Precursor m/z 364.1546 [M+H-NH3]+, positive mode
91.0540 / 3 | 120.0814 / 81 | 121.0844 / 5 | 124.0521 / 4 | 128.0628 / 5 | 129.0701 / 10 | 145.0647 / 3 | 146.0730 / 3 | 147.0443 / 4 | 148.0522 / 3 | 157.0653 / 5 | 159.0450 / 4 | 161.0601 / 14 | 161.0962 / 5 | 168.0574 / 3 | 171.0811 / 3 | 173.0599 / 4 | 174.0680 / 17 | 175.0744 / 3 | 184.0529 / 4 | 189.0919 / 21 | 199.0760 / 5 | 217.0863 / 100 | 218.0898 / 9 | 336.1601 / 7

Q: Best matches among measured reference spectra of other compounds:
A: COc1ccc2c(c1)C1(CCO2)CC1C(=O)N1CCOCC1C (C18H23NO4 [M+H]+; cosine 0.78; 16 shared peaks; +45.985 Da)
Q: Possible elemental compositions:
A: C22H24N2O4 (+0.7 ppm), C16H25N6O3P (+3.4 ppm), C17H30FO6P (-6.7 ppm); 84 CHNOPSFCl formulas within 10 ppm
Q: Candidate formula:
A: C22H24N2O4
Q: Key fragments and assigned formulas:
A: 336.1601 C21H22NO3+; 217.0863 C13H13O3+; 189.0919 C12H13O2+; 174.0680 C11H10O2+; 161.0601 C10H9O2+; 157.0653 C11H9O+; 129.0701 C10H9+; 120.0814 C8H10N+
Q: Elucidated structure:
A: COc1ccc2c(c1)C1(CCO2)CC1C(=O)NC(C)(C(N)=O)c1ccccc1
Q: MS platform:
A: Bruker timsTOF Pro 2
Q: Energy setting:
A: 20/40/60 eV combined
Q: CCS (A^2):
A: 182.3
